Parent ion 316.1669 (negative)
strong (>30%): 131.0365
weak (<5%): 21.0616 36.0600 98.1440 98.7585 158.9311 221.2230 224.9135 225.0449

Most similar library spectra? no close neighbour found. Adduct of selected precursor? [M-H]-. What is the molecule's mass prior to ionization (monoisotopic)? 317.1739. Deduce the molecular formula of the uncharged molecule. C17H23N3O3. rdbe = 8. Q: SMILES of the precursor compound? C(=O)(Nc1c(C)noc1-c1ccccc1)NC(C)(C)C(C)(C)O. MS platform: Bruker timsTOF Pro 2. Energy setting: 40 eV. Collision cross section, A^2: 186.2.
